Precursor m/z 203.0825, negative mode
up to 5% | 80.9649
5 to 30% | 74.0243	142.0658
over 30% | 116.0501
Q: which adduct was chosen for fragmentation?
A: [M-H]-
Q: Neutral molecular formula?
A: C11H12N2O2
Q: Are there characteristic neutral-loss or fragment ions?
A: 74.0243 = glycinate
Q: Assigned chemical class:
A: Organoheterocyclic compounds > Indoles and derivatives > Indolyl carboxylic acids and derivatives
Q: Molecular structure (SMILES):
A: NC(Cc1c[nH]c2ccccc12)C(=O)O
Q: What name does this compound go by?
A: tryptophan
Q: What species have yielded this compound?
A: Atractylodes lancea, Solanum lycopersicum, Caenorhabditis elegans and 29 more
Q: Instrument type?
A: Orbitrap ID-X
Q: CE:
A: 60% (normalized)
